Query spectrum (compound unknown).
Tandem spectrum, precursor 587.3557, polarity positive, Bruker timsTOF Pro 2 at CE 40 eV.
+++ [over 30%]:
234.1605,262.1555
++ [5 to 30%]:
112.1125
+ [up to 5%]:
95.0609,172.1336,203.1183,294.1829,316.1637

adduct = [2M+H]+
formula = C15H23N3O3
smiles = COC(=O)C1(N(C)C(=O)Cc2cc(C)[nH]n2)CCCCC1
name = methyl 1-[N-methyl-2-(5-methyl-1H-pyrazol-3-yl)acetamido]cyclohexane-1-carboxylate
